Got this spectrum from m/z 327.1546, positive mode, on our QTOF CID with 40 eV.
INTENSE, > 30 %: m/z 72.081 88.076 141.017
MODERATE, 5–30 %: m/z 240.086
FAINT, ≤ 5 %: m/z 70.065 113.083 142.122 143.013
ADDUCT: [M+H]+
NEUTRAL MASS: 326.1464
FORMULA: C16H23FN2O2S
NEUTRAL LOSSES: C4H9NO (morpholine) to 240.086
SMILES: CC(C)(CNC(=O)CSc1ccc(F)cc1)N1CCOCC1
